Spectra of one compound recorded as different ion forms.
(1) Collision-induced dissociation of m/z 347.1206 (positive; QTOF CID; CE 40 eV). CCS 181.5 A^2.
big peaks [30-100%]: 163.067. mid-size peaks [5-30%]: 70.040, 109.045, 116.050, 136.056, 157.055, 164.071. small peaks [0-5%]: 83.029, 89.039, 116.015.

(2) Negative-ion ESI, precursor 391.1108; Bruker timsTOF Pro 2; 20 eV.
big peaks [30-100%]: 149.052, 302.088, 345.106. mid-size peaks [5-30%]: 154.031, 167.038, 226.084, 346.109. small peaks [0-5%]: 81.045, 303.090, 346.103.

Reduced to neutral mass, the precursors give 346.1133 from 347.1206 as [M+H]+; 346.1126 from 391.1108 as [M+HCOO]-.
- State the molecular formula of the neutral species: C14H15FN8S
- Assign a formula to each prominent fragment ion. from the [M+H]+ precursor, 157.055 C5H9N4S+; 116.015 C2H4N4S+; 109.045 C7H6F+; 89.039 C7H5+
- Identify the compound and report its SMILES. Cc1ccc(F)c(-n2nnnc2CSc2nnc(N)n2C2CC2)c1
